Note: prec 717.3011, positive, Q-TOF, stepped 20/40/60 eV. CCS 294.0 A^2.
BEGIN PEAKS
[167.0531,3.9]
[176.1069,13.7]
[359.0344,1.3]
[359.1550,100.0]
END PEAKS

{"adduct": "[2M+H]+", "formula": "C18H22N4O2S", "fragments": "167.0531 C9H11OS+", "smiles": "CC(C)c1ccc(S(=O)(=O)Nc2ccc3nnc(C(C)C)n3c2)cc1"}
